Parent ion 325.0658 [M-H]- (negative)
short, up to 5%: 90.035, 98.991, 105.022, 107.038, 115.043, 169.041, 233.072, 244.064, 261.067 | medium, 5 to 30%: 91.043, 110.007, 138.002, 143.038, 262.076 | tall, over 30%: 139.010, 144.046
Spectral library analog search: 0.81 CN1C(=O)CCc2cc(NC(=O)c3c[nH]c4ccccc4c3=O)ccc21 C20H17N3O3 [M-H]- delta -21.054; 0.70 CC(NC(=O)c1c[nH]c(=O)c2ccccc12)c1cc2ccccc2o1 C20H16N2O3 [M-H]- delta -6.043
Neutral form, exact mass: 326.0725
Q: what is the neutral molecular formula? C17H14N2O3S
Parent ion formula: C17H13N2O3S-
Main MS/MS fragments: 262.076 C16H10N2O2-, 144.046 C9H6NO-, 139.010 C6H5NOS-, 110.007 C5H4NS-, 91.043 C6H5N-
Functional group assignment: amide; benzene ring; pyridine
Putative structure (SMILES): c1(C(=O)Nc2cccc(S(C)=O)c2)c[nH]c2ccccc2c1=O
Compound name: N-(3-methanesulfinylphenyl)-4-oxo-1,4-dihydroquinoline-3-carboxamide
MS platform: Bruker timsTOF Pro 2
CE: 60 eV
CCS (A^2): 177.1
